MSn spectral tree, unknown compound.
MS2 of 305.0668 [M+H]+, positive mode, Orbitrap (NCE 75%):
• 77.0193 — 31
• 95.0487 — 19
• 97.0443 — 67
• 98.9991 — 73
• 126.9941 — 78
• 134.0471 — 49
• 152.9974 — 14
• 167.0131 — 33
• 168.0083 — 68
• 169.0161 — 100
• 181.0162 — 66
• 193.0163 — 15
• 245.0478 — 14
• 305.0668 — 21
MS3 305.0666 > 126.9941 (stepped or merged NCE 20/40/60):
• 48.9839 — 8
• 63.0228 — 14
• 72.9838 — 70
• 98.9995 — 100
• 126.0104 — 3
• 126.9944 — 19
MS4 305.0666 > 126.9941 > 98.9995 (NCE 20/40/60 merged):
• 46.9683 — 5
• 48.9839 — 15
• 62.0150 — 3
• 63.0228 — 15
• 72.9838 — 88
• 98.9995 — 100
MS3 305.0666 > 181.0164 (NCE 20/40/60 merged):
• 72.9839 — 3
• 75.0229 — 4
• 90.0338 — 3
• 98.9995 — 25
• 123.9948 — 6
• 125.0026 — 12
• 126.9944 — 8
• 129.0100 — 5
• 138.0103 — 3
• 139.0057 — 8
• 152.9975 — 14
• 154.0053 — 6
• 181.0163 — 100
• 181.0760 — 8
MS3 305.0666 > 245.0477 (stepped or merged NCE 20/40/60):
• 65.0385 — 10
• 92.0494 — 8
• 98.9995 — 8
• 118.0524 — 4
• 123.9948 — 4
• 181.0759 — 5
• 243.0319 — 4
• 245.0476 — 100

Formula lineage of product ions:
C13H13ClF3N2O+ -(C5H7F3)-> C8H6ClN2O+
C13H13ClF3N2O+ -(F3H3)-> C13H10ClN2O+
{"formula": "C13H12ClF3N2O", "smiles": "FC(F)(F)C1CCN(c2nc3ccc(Cl)cc3o2)CC1"}
